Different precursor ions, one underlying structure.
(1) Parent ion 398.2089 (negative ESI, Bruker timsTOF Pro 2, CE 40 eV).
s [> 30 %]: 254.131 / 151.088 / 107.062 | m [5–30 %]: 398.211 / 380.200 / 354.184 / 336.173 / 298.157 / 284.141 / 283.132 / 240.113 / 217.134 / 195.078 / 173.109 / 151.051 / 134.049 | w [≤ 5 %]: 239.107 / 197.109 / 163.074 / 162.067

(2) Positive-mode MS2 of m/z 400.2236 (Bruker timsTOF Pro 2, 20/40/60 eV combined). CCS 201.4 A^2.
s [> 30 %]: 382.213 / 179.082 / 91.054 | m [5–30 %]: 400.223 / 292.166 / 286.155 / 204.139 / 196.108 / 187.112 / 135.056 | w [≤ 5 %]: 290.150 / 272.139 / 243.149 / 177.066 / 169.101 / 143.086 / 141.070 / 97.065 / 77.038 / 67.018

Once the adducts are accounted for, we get 399.2162 from 398.2089 as [M-H]-, 399.2163 from 400.2236 as [M+H]+.
Formula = C22H29N3O4
Fragments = from the [M+H]+ precursor, 382.213 C22H28N3O3+, 204.139 C13H18NO+, 179.082 C9H11N2O2+, 135.056 C7H7N2O+, 91.054 C7H7+
Smiles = CC1Cc2c(C(=O)N(Cc3ccccc3)CC3(O)CCOCC3)n[nH]c2C(C)O1
